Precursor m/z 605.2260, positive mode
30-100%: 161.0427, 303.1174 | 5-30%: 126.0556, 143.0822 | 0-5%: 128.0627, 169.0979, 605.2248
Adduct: [2M+H]+
Formula: C16H18N2O2S
Fragments: 161.0427 C10H9S+, 143.0822 C6H11N2O2+, 126.0556 C6H8NO2+
Groups: amide, lactam, benzene ring, thiophene
Smiles: CC(NC(=O)C1CCNC(=O)C1)c1cc2ccccc2s1
Name: N-[1-(1-benzothiophen-2-yl)ethyl]-2-oxopiperidine-4-carboxamide
Instrument: Bruker timsTOF Pro 2
Collision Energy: 20/40/60 eV combined
Ccs: 227.9
